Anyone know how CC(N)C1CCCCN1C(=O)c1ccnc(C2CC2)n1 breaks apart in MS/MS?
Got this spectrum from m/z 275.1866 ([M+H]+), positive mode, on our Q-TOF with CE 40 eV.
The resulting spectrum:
67.055 (6, C5H7+), 70.066 (4, C4H8N+), 84.082 (26, C5H10N+), 93.071 (6, C7H9+), 95.086 (34, C7H11+), 112.113 (100, C7H14N+), 119.061 (24, C7H7N2+), 174.103 (6, C10H12N3+), 230.166 (8, C14H20N3+), 257.177 (93, C15H21N4+)
CCS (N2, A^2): 172.6
